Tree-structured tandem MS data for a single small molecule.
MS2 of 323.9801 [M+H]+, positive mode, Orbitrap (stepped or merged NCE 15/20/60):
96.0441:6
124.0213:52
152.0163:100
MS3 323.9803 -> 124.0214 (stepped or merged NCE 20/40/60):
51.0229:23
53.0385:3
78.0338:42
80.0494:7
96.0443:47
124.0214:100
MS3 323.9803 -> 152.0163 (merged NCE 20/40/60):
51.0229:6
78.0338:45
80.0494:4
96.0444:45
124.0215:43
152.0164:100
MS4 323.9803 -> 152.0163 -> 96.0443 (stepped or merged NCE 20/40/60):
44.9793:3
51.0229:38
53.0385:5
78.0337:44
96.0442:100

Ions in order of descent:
C12H11BrN3OS+ -(C6H5BrN2O)-> C6H6NS+
C12H11BrN3OS+ -(C5H5BrN2)-> C7H6NOS+ -(C2S)-> C5H6NO+
formula	C12H10BrN3OS
smiles	C(=O)(CSc1ccccn1)Nc1ccc(Br)cn1
name	N-(5-bromo-2-pyridinyl)-2-(2-pyridinylsulfanyl)acetamide
